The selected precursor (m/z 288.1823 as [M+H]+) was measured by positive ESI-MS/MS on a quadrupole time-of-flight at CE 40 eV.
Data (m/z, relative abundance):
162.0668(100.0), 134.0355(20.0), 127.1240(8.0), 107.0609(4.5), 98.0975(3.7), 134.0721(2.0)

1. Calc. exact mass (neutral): 287.1746
2. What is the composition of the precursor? C15H22N5O+
3. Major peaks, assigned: 162.0668 C8H8N3O+; 134.0355 C6H4N3O+; 127.1240 C7H15N2+; 107.0609 C6H7N2+; 98.0975 C6H12N+
4. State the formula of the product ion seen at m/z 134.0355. C6H4N3O+
5. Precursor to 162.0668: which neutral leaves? C7H14N2
6. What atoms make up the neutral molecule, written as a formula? C15H21N5O
7. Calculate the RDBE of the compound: 8
8. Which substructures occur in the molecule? tertiary amine; urea; piperazine; pyrimidine
9. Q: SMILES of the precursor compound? O=C(Nc1cnc(C2CC2)nc1)N1CCN(C2CC2)CC1
